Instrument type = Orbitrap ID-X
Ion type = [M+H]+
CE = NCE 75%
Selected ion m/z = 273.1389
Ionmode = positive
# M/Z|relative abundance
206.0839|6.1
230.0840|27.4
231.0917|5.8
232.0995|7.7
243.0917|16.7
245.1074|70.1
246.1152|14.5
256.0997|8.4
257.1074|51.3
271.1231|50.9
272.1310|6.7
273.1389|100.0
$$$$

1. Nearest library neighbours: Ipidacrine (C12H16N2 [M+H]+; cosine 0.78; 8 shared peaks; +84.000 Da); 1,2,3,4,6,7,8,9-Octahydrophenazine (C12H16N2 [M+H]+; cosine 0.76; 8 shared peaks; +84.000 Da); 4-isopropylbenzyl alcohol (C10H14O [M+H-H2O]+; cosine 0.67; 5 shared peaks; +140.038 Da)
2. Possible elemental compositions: C8H21FN4O3S (-0.8 ppm), C19H16N2 (+1.0 ppm), C11H17F5N2 (+1.6 ppm), C6H15F3N8O (-1.7 ppm), C8H19ClF2N6 (-4.2 ppm); 9 CHNOPSFCl formulas within 5 ppm
3. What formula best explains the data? C19H16N2
4. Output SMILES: c1ccc2c3ccn4cc5c(cc4c-3nc2c1)CCCC5
5. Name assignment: Sempervirene
6. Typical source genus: Gelsemium
